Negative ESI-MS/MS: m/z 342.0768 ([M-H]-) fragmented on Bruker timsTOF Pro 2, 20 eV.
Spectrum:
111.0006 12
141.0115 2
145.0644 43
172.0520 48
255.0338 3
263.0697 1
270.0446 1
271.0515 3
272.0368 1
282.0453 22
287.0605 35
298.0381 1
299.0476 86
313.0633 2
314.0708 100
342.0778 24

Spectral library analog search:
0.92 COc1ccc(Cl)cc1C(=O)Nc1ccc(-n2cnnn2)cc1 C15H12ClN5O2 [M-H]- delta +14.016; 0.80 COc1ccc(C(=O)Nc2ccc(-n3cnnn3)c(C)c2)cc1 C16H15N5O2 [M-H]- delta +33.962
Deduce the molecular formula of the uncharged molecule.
C16H14ClN5O2
Formula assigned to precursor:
C16H13ClN5O2-
Assigned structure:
n1(-c2ccc(NC(=O)c3cc(Cl)ccc3OC)cc2C)cnnn1
